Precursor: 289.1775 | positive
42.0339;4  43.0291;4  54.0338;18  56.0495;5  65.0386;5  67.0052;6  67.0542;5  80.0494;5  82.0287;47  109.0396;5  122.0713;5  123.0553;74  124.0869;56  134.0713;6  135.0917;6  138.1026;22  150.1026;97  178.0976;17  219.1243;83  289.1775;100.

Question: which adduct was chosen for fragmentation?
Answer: [M+H]+
Question: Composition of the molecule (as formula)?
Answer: C14H20N6O
Question: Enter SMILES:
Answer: COc1nc(C)cc(N2CCC(c3nncn3C)CC2)n1
Question: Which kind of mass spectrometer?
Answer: Orbitrap ID-X, MSn scans merged into one pseudo-MS2
Question: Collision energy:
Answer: stepped or merged NCE 20/40/45/60
